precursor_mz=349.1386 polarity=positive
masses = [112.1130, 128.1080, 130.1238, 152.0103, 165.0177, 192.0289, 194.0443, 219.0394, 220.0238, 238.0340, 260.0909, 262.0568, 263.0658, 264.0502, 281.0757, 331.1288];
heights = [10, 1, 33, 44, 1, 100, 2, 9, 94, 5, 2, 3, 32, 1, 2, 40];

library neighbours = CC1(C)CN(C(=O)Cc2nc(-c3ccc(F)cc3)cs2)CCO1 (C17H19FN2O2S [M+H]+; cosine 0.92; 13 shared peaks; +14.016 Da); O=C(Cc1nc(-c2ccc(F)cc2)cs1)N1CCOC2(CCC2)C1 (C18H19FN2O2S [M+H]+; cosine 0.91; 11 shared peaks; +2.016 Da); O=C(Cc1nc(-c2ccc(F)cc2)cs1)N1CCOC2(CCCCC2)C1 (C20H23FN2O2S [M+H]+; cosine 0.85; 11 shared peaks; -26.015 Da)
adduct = [M+H]+
candidate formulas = C18H21FN2O2S (+1.6 ppm), C9H22ClFN6O5 (-3.2 ppm), C18H24N2OS2 (-4.8 ppm), C8H16F4N8O3 (+9.1 ppm), C15H17FN6O3 (-9.5 ppm); 87 CHNOPSFCl formulas within 10 ppm
formula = C18H21FN2O2S
groups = amide; benzene ring; morpholine; thiazole; aryl fluoride
smiles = CCC1(C)CN(C(=O)Cc2nc(-c3ccc(F)cc3)cs2)CCO1
instrument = Bruker timsTOF Pro 2
collision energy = 40 eV
ccs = 186.0
